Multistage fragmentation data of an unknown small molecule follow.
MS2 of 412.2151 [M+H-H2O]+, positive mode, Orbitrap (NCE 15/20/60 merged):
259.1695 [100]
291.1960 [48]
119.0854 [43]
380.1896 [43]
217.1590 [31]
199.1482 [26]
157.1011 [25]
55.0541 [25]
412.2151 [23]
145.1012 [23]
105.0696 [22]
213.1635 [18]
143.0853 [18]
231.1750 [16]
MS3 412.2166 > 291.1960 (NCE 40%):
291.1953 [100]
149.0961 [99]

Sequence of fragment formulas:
C21H34NO5S+ -(C3H7NO2S)-> C18H27O3+
formula: C21H35NO6S
smiles: COC1C=CC(C)(O)C(SCC(N)C(=O)O)CC(=O)OC(C)C(C)CCC=C1C
